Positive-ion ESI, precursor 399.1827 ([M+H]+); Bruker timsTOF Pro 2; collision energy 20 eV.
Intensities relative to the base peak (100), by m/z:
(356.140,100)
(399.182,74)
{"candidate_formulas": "C17H28F2O8 (+0.5 ppm), C17H22N10S (+1.2 ppm), C24H22N4O2 (+2.9 ppm); 104 CHNOPSFCl formulas within 10 ppm", "formula": "C24H22N4O2", "precursor_ion": "C24H23N4O2+", "fragments": "356.140 C22H18N3O2+", "smiles": "CN1CCc2nc(C=Cc3cccc(OCc4cccc(C#N)c4)c3)[nH]c(=O)c2C1", "name": "3-{[3-(2-{6-methyl-4-oxo-3H,4H,5H,6H,7H,8H-pyrido[4,3-d]pyrimidin-2-yl}ethenyl)phenoxy]methyl}benzonitrile"}
